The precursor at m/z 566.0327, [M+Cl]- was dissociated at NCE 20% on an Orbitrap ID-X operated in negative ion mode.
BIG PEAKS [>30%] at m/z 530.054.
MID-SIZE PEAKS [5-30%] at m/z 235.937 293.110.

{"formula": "C21H21F3IN3O2", "groups": "amide; alcohol; secondary amine; aniline nitrogen; benzene ring; piperidine; aryl fluoride", "name": "Cobimetinib", "smiles": "O=C(c1ccc(F)c(F)c1Nc1ccc(I)cc1F)N1CC(O)(C2CCCCN2)C1"}
